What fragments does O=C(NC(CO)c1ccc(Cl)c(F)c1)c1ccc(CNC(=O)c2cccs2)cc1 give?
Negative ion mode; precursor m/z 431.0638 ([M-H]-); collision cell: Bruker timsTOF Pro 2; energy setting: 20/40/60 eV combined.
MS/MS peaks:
- high (over 30%): 401.054 [C20H15ClFN2O2S-]
- mid (5 to 30%): 365.076 [C20H14FN2O2S-]
- low (up to 5%): 317.050 [C16H11ClFN2O2-], 183.996, 431.063 [C21H17ClFN2O3S-], 156.002 [C7H4ClFN-], 126.001 [C5H4NOS-], 274.045 [C15H10ClFNO-]
